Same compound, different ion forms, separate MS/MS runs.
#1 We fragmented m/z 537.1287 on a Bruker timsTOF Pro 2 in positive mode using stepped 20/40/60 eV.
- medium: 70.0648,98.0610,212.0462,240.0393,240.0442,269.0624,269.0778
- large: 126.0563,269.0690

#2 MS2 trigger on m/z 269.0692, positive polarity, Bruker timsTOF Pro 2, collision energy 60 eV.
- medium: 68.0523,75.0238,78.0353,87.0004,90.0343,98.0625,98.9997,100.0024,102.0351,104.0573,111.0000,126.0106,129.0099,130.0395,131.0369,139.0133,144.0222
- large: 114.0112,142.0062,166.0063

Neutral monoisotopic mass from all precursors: 268.0607 from 537.1287 as [2M+H]+; 268.0619 from 269.0692 as [M+H]+.
FORMULA: C12H13ClN2O3
FRAGMENTS: from the [2M+H]+ precursor, 269.0690 C12H14ClN2O3+, 126.0563 C6H8NO2+, 98.0610 C5H8NO+, 70.0648 C4H8N+
SMILES: c1cc(Cl)cc(NC(=O)C2CCC(=O)NC2)c1O
